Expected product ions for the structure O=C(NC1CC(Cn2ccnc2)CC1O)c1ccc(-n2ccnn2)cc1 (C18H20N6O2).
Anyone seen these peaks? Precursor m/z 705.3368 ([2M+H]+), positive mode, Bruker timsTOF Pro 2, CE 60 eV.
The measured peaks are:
major (> 30 %):
144.045 [C9H6NO+]	257.128
moderate (5–30 %):
161.071 [C9H9N2O+]	97.066 [C6H9O+]
minor (≤ 5 %):
258.125	325.178 [C17H21N6O+]	69.044 [C3H5N2+]	142.122
CCS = 255.0
